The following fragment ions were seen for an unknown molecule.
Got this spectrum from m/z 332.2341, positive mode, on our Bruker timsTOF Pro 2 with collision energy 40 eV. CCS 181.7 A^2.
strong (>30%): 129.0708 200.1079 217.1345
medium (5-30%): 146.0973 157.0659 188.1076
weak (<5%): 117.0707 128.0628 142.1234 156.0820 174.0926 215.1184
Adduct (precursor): [M+H]+. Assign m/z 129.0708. C10H9+. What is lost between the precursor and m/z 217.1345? C6H13NO. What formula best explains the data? C19H29N3O2. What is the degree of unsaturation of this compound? 7. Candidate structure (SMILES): CC1CN(CCNC(=O)Cc2cccc3c2CCNC3)C(C)CO1.
